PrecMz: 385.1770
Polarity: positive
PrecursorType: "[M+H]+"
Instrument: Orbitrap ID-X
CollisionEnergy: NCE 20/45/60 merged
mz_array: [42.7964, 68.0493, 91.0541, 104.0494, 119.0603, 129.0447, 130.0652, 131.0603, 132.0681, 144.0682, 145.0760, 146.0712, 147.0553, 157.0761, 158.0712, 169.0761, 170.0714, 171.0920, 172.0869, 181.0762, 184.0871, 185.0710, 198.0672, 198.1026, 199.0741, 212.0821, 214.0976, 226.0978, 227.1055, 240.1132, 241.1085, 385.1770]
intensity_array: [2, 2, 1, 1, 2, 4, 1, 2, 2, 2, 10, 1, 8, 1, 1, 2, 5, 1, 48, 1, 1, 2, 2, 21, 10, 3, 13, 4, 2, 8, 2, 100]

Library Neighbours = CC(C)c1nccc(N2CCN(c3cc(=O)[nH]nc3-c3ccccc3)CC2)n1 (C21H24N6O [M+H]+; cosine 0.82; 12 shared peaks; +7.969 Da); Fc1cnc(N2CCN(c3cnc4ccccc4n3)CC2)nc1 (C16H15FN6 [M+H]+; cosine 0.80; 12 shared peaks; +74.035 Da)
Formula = C22H20N6O
Smiles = O=c1cc(N2CCN(c3cnc4ccccc4n3)CC2)c(-c2ccccc2)n[nH]1
